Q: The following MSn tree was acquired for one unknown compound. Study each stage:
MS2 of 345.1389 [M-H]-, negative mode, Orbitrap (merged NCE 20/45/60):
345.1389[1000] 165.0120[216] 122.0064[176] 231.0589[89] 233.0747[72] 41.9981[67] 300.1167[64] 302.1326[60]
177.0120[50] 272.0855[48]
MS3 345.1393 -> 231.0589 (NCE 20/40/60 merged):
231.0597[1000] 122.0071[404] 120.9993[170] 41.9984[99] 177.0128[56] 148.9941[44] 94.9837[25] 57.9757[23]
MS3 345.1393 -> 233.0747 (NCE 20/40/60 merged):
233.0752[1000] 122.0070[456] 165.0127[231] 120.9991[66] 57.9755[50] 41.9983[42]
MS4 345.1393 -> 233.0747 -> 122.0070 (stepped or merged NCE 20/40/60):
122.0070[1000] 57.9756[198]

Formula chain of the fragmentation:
C17H21N4O2S- -(C5H10N2O)-> C12H11N2OS-
C17H21N4O2S- -(C5H8N2O)-> C12H13N2OS- -(C6H9NO)-> C6H4NS-
- Best-fit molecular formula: C17H22N4O2S
- Structure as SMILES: N1(C(=O)c2cc3ccsc3[nH]2)CCC(N2CCCC2C(N)=O)CC1
- Any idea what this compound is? 1-(1-{6H-thieno[2,3-b]pyrrole-5-carbonyl}piperidin-4-yl)pyrrolidine-2-carboxamide
